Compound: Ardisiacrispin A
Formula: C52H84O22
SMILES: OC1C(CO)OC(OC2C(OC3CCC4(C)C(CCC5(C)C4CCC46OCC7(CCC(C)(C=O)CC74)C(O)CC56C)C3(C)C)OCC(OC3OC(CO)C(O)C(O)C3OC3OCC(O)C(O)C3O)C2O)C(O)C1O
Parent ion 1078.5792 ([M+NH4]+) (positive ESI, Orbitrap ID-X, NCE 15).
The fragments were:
259.0808  27; 265.0920  20; 295.1026  100; 427.1435  16; 437.3412  38; 455.3516  75
